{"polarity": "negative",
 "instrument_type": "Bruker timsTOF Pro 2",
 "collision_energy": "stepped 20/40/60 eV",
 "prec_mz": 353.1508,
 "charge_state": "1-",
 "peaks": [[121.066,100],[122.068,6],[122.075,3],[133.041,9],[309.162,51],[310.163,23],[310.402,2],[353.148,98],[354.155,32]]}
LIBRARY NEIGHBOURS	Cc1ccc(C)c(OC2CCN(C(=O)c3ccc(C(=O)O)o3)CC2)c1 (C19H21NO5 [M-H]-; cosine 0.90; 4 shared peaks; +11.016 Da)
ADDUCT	[M-H]-
CANDIDATE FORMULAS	C20H22N2O4 (+0.3 ppm), C12H23F5N2O4 (+0.8 ppm), C12H27ClN6O2S (-6.8 ppm); 66 CHNOPSFCl formulas within 10 ppm
FORMULA	C20H22N2O4
NEUTRAL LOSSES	CO2 (carbon dioxide) to 309.162
SMILES	Cc1ccc(OC2CCN(C(=O)c3ccc(C(=O)O)nc3)CC2)cc1C
